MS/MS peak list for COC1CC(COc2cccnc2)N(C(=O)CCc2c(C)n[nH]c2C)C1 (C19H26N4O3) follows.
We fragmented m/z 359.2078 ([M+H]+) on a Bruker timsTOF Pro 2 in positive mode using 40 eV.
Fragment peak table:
ABUNDANT (>30%): [109.076; 156.103]
LESS ABUNDANT (5-30%): [264.171]
LOW ABUNDANCE (<5%): [82.066; 114.092]
Ion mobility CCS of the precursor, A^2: 178.6
